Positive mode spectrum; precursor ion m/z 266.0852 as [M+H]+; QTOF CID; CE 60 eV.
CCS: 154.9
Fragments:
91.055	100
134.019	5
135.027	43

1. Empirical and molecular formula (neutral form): C13H15NO3S
2. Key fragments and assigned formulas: 135.027 C8H7S+; 134.019 C8H6S+; 91.055 C7H7+
3. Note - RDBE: 7
4. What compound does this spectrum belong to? 3-[1-(2,3-dihydro-1-benzothiophen-3-yl)-N-methylformamido]propanoic acid
5. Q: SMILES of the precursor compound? CN(CCC(=O)O)C(=O)C1CSc2ccccc21
